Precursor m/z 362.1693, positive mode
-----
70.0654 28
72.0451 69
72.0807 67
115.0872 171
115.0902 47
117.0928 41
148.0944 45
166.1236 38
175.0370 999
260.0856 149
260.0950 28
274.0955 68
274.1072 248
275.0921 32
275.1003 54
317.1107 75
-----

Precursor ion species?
[M+NH4]+
Chemical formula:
C16H19F3N2O3
Putative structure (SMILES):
CC1CCC(C(N)=O)CN1C(=O)Cc1ccc(OC(F)(F)F)cc1
Instrument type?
Bruker timsTOF Pro 2
CE:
40 eV
Collision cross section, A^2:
184.8
